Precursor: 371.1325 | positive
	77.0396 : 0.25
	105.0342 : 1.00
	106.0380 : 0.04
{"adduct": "[M+H]+", "candidate_formulas": "C12H23ClN4O7 (-0.8 ppm), C10H23Cl2F3N6O (-2.8 ppm), C19H16F2N4O2 (+2.9 ppm), C14H16F6N4O (+6.5 ppm), C13H21F3N4O3S (-9.2 ppm); 116 CHNOPSFCl formulas within 10 ppm", "formula": "C19H16F2N4O2", "smiles": "O=C(c1ccccc1)N1CCC(c2nc(-c3ccc(C(F)F)nc3)no2)C1", "name": "5-[5-(1-benzoylpyrrolidin-3-yl)-1,2,4-oxadiazol-3-yl]-2-(difluoromethyl)pyridine", "instrument": "Bruker timsTOF Pro 2", "collision_energy": "40 eV", "ccs": "189.8"}
